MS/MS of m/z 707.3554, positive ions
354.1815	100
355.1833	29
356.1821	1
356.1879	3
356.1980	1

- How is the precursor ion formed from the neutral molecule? [2M+H]+
- Chemical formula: C20H23N3O3
- Any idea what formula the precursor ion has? C40H47N6O6+
- What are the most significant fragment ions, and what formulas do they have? 354.1815 C20H24N3O3+
- Instrument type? Bruker timsTOF Pro 2
- Which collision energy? 20 eV
- CCS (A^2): 263.1
